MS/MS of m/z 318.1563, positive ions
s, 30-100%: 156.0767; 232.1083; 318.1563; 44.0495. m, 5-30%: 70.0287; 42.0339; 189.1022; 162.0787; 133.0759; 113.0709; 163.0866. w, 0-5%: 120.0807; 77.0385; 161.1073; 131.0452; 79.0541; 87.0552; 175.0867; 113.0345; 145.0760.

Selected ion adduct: [M+H]+. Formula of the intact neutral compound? C15H19N5O3. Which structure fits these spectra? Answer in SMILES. c1(C)c(-c2ccco2)c(C)nn1CCNC(=O)N1CCNC1=O. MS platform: Orbitrap ID-X, MSn scans merged into one pseudo-MS2. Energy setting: merged NCE 20/30/40/60.
